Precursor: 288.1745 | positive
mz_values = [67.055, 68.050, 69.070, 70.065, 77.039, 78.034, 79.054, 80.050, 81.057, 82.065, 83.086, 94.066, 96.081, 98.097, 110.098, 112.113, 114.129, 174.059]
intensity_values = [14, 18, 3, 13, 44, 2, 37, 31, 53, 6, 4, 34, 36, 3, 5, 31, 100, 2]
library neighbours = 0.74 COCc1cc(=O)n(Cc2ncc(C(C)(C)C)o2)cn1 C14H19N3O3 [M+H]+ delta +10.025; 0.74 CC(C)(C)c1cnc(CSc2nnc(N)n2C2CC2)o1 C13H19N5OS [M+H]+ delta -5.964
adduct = [M+H]+
formula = C13H25N3O2S
precursor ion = C13H26N3O2S+
fragments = 114.129 C7H16N+, 112.113 C7H14N+, 96.081 C6H10N+, 94.066 C6H8N+, 81.057 C5H7N+, 80.050 C5H6N+, 79.054 C6H7+, 77.039 C6H5+
smiles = CCC1CCN(S(=O)(=O)NC2CC3(C2)CC3N)CC1
instrument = Bruker timsTOF Pro 2
collision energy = 40 eV
ccs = 170.0
